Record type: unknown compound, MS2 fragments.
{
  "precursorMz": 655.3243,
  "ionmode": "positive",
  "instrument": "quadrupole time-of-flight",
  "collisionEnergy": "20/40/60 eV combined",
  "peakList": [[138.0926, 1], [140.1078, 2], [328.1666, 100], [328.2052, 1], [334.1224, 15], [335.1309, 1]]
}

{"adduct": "[2M+H]+", "precursor_ion": "C36H43N6O6+", "fragments": "328.1666 C18H22N3O3+", "formula": "C18H21N3O3", "rdbe": "10", "smiles": "O=C(NCC1CN2CCCC2CO1)c1cc(O)nc2ccccc12"}
